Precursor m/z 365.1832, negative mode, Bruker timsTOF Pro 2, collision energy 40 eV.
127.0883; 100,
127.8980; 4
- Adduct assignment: [M+HCOO]-
- Mass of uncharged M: 320.1848
- What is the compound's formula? C16H24N4O3
- Determine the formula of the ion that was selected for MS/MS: C17H25N4O5-
- Identify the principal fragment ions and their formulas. 127.0883 C6H11N2O-
- Candidate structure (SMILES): CC(C)Oc1ccc(CNC(=O)N2CCC(C(N)=O)CC2)cn1
- Library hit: N1-{[6-(propan-2-yloxy)pyridin-3-yl]methyl}piperidine-1,4-dicarboxamide
